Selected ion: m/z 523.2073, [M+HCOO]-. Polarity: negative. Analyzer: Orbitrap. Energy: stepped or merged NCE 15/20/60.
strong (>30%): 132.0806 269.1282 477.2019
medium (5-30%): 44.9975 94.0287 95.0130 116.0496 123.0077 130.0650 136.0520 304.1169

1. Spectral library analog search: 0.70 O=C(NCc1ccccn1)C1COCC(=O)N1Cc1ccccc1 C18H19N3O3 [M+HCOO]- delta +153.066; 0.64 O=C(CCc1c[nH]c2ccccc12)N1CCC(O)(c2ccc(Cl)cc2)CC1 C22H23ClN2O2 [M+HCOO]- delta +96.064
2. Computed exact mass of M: 478.2104
3. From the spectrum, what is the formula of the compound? C27H30N2O6
4. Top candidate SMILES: c1(OCC(=O)NCCc2ccc(OC)c(OC)c2)coc(CN2c3ccccc3CC2C)cc1=O
